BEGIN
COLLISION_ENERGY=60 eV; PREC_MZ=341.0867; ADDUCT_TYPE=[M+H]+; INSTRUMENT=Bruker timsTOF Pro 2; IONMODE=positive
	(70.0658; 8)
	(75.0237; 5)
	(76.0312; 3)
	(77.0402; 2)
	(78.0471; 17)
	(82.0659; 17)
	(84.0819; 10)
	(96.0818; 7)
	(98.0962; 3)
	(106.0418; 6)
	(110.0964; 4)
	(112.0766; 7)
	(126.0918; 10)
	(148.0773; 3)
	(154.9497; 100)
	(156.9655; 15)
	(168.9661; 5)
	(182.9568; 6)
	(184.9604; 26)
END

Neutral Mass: 340.0786
Precursor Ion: C15H22BrN2O2+
Fragments: 184.9604 C7H6BrO+; 154.9497 C6H4Br+; 82.0659 C5H8N+
Diagnostic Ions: 84.0819 = tetrahydropyridinium (piperidine type)
Formula: C15H21BrN2O2
Rdbe: 6
Groups: amide, secondary amine, benzene ring, piperidine, aryl bromide
Smiles: CNCC1CCCN(C(=O)COc2ccc(Br)cc2)C1
Name: 2-(4-bromophenoxy)-1-{3-[(methylamino)methyl]piperidin-1-yl}ethan-1-one
